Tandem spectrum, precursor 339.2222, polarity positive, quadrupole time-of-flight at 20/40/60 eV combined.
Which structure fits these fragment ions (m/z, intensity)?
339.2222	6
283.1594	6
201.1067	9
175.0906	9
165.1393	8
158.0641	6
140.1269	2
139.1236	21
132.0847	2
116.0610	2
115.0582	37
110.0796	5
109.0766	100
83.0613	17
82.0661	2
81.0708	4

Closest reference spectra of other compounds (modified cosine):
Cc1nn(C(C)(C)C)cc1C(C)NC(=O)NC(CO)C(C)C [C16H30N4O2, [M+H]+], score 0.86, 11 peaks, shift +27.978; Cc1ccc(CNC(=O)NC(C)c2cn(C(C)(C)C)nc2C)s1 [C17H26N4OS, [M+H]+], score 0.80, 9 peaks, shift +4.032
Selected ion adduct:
[M+H]+
From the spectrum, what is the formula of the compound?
C17H30N4OS
Fragment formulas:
139.1236 C8H15N2+, 115.0582 C6H11S+, 109.0766 C6H9N2+
Can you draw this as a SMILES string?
Cc1nn(C(C)(C)C)cc1C(C)NC(=O)NCC1(C)CCCS1
Library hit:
1-[1-(1-tert-butyl-3-methyl-1H-pyrazol-4-yl)ethyl]-3-[(2-methylthiolan-2-yl)methyl]urea
